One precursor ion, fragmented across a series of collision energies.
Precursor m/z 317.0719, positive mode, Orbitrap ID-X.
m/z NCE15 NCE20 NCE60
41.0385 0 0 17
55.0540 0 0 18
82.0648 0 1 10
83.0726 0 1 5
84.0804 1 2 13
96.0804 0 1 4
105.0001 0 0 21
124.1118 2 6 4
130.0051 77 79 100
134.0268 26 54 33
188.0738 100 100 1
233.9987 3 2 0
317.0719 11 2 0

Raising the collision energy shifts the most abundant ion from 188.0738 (C8H14NO2S+) to 130.0051 (C5H5ClNO+).
Ion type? [M+H]+
Which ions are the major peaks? 188.0738 C8H14NO2S+, 134.0268 C4H8NO2S+, 130.0051 C5H5ClNO+, 105.0001 C3H5O2S+, 84.0804 C5H10N+, 55.0540 C4H7+, 41.0385 C3H5+
Give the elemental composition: C13H17ClN2O3S
SMILES: n1ccc(OC2CCN(S(=O)(=O)C3CC3)CC2)c(Cl)c1
